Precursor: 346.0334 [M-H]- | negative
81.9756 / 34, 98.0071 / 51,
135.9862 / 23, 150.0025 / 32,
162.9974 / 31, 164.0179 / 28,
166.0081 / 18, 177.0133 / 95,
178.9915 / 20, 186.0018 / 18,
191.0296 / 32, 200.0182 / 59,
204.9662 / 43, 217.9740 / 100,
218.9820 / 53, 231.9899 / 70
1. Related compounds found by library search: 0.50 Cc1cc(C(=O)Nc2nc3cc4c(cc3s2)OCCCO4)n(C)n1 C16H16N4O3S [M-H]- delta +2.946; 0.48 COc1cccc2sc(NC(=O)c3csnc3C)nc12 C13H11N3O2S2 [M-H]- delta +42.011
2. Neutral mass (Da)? 347.0398
3. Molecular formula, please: C15H13N3O3S2
4. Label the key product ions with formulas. 177.0133 C8H5N2OS-; 98.0071 C4H4NS-; 81.9756 C3NS-
5. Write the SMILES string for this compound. Cc1nscc1C(=O)Nc1nc2cc3c(cc2s1)OCCCO3
6. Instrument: Bruker timsTOF Pro 2
7. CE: 60 eV
8. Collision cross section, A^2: 182.7
